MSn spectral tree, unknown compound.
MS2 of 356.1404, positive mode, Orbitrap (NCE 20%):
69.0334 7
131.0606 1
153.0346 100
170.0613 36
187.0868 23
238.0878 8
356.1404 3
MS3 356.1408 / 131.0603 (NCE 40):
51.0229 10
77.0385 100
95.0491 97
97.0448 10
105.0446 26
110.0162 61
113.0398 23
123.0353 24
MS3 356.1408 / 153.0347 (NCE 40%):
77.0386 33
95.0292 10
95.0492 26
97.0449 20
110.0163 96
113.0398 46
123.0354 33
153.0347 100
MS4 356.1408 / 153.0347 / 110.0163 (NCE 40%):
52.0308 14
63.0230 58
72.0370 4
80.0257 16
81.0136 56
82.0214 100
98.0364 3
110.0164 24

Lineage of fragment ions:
C19H19FN3O3+, minus C11H12FNO3 gives C8H7N2+
C19H19FN3O3+, minus C11H13N3O gives C8H6FO2+, minus C2H3O gives C6H3FO+
Adduct	[M+H]+
Formula	C19H18FN3O3
Smiles	COc1ccc(C(=O)NCC(C)c2nc(-c3ccccc3)no2)c(F)c1
